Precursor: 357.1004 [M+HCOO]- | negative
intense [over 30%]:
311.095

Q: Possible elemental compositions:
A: C16H13FN4O2 (-0.2 ppm), C9H18F5N2O2P (-1.3 ppm), C11H14ClFN8 (+2.6 ppm), C15H17FO6 (+4.1 ppm), C12H22Cl2N2O3 (+4.6 ppm); 26 CHNOPSFCl formulas within 5 ppm
Q: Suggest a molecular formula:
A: C16H13FN4O2
Q: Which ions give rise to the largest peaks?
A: 311.095 C16H12FN4O2-
Q: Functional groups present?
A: amide, methoxy, benzene ring, aryl fluoride
Q: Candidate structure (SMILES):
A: COc1ccc(F)cc1C(=O)Nc1cccc(-c2ncn[nH]2)c1
Q: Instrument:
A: Orbitrap ID-X
Q: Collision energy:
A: 15% (normalized)
